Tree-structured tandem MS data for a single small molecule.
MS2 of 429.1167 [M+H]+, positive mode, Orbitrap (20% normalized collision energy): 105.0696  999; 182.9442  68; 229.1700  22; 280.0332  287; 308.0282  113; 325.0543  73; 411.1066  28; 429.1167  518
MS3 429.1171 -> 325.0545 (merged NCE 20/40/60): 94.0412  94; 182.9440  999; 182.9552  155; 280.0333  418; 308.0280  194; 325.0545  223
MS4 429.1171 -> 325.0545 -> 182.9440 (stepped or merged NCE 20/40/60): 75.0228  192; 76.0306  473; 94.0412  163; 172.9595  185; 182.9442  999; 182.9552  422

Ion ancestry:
C22H26BrN2O2+ -(C8H8)-> C14H18BrN2O2+ -(C7H14N2O)-> C7H4BrO+
1. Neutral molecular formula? C22H25BrN2O2
2. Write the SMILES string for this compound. Cc1ccccc1CNC(=O)C1(C)CCCN(C(=O)c2ccccc2Br)C1
